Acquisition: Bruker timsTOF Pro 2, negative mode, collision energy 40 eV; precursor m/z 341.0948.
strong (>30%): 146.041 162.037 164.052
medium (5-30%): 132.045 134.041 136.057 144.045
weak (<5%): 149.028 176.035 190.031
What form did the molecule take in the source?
[M-H]-
Molecular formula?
C18H15FN2O4
List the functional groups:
carboxylic acid; amide; lactam; benzene ring; aryl fluoride
What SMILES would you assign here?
O=C1CC(C(=O)NCc2cccc(C(=O)O)c2)c2ccc(F)cc2N1
Name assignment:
3-{[(7-fluoro-2-oxo-1,2,3,4-tetrahydroquinolin-4-yl)formamido]methyl}benzoic acid
